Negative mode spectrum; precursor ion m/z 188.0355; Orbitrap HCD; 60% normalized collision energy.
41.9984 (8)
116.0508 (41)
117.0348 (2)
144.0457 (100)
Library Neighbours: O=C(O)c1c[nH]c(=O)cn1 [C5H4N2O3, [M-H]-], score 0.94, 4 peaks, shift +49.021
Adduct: [M-H]-
Formula: C10H7NO3
Precursor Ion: C10H6NO3-
Fragments: 144.0457 C9H6NO-, 116.0508 C8H6N-, 41.9984 CNO-
Rdbe: 8
Class: Organoheterocyclic compounds > Isoquinolines and derivatives
Smiles: O=C(O)c1cc2ccccc2c(=O)[nH]1
